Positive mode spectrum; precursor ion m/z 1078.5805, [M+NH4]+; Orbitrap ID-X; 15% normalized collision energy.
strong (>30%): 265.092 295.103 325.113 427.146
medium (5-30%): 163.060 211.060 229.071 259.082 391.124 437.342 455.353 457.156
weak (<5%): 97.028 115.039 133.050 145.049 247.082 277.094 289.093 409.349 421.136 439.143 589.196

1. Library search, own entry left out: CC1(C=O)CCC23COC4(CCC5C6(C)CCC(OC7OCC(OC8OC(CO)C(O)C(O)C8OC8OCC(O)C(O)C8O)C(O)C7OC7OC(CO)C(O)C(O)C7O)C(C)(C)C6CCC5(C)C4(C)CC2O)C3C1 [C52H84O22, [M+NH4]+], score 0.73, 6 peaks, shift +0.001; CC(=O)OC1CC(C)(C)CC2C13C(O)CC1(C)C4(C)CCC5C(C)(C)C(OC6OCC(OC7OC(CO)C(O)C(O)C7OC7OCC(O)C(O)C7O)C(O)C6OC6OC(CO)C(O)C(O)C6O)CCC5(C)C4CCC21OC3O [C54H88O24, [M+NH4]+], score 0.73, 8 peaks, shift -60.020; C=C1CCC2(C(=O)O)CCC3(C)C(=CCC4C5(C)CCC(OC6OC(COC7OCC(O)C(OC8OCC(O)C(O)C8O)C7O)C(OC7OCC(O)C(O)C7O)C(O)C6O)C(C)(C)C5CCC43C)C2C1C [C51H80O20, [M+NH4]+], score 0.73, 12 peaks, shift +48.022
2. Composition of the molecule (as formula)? C52H84O22
3. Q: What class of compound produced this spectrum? Lipids and lipid-like molecules > Prenol lipids > Terpene glycosides
4. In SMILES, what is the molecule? C12=CCC3C4(C)CCC(OC5OC(COC6OCC(O)C(O)C6OC6OCC(O)C(O)C6O)C(O)C(O)C5OC5OC(CO)C(O)C(O)C5O)C(C)(C)C4CCC3(C)C1(C)CC(O)C1(C(=O)O)CCC(C)(C)CC21
